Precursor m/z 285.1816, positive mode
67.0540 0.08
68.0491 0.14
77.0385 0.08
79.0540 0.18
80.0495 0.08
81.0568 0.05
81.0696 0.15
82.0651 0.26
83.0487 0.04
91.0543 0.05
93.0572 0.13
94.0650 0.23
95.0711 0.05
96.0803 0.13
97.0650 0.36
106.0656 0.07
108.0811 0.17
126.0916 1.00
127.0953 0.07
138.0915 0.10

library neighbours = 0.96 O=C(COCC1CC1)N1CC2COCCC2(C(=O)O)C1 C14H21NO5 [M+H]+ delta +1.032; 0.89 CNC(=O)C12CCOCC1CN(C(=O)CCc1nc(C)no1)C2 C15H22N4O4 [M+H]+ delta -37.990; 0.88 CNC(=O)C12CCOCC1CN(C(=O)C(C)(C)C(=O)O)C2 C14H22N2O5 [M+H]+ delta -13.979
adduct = [M+H]+
formula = C14H24N2O4
fragments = 126.0916 C7H12NO+, 108.0811 C7H10N+, 97.0650 C6H9O+, 94.0650 C6H8N+, 82.0651 C5H8N+, 81.0696 C6H9+, 79.0540 C6H7+, 68.0491 C4H6N+
smiles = CNC(=O)C12CCOCC1CN(C(=O)COC(C)C)C2
instrument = Bruker timsTOF Pro 2
collision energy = 60 eV
ccs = 167.6
